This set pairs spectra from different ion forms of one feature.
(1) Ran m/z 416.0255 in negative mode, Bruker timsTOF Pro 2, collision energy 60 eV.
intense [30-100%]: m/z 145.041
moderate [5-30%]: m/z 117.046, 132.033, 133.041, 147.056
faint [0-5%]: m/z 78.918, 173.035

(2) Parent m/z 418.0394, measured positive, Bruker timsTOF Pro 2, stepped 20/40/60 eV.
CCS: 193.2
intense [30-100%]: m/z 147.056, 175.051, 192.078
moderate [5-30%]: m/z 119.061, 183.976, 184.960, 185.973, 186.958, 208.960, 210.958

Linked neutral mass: 417.0328 from 416.0255 as [M-H]-, 417.0321 from 418.0394 as [M+H]+
Q: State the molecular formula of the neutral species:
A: C18H16BrN3O4
Q: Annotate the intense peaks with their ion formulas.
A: from the [M-H]- precursor, 147.056 C8H7N2O-, 145.041 C8H5N2O-, 133.041 C7H5N2O-, 132.033 C7H4N2O-, 117.046 C7H5N2-
Q: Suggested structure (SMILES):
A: O=C(O)CC(NC(=O)Cn1c(=O)[nH]c2ccccc21)c1ccc(Br)cc1
